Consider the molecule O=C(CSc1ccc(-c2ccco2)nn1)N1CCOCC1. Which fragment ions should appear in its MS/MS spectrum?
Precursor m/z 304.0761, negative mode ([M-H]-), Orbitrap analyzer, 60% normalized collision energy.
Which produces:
above 30% of base peak: 41.9980 / 57.9751 / 70.9829
5-30%: 145.0285
